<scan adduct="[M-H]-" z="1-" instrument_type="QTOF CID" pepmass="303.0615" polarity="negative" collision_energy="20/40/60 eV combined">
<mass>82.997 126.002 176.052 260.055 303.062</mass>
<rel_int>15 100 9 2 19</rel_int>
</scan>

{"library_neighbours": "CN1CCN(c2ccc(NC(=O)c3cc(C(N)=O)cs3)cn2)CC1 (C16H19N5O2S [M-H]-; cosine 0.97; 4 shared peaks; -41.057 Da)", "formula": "C15H13FN2O2S", "fragments": "176.052 C10H7FNO-; 126.002 C5H4NOS-; 82.997 C4H3S-", "smiles": "NC(=O)c1csc(C(=O)NC2(c3cccc(F)c3)CC2)c1", "name": "N2-[1-(3-fluorophenyl)cyclopropyl]thiophene-2,4-dicarboxamide"}
